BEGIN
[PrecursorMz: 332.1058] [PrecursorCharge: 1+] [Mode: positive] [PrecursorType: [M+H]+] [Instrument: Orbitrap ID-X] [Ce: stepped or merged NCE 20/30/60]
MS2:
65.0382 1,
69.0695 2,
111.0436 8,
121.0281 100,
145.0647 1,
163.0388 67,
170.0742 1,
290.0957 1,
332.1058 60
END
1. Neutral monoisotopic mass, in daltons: 331.0991
2. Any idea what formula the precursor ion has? C16H18N3O3S+
3. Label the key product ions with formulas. 163.0388 C9H7O3+, 121.0281 C7H5O2+
4. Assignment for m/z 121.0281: C7H5O2+
5. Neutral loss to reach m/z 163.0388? C7H11N3S
6. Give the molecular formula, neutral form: C16H17N3O3S
7. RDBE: 10
8. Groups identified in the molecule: ester; amide; benzene ring
9. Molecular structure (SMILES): c1ccc(OC(C)=O)cc1C(=O)Nc1nnc(C2CCCC2)s1
